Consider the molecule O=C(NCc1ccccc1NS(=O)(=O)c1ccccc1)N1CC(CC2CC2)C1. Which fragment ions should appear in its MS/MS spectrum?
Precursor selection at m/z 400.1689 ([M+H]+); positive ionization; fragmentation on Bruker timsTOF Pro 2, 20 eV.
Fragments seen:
400.170: 100 "C21H26N3O3S+", 182.097: 82, 112.112: 66 "C7H14N+", 246.059: 52 "C13H12NO2S+", 155.118: 30 "C8H15N2O+", 259.168: 21, 167.118: 12 "C9H15N2O+", 95.086: 10 "C7H11+", 138.092: 8 "C8H12NO+", 289.064: 6 "C14H13N2O3S+", 248.056: 3, 148.064: 3 "C8H8N2O+"
CCS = 196.8
